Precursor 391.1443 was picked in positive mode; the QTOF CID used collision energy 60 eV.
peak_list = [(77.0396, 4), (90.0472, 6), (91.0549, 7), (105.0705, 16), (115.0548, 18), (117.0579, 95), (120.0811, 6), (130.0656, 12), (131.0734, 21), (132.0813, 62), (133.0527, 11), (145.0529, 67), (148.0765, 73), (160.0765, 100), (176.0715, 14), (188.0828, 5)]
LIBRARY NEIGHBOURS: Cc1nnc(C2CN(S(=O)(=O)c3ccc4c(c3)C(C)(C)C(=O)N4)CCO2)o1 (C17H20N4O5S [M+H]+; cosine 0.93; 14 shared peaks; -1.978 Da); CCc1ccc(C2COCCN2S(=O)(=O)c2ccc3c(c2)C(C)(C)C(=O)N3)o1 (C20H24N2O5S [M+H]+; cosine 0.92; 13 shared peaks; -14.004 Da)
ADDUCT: [M+H]+
FORMULA: C18H22N4O4S
DIAGNOSTIC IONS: 77.0396 = phenyl
SMILES: CC1(C)C(=O)Nc2ccc(S(=O)(=O)Nc3nnc(CC4CCCC4)o3)cc21
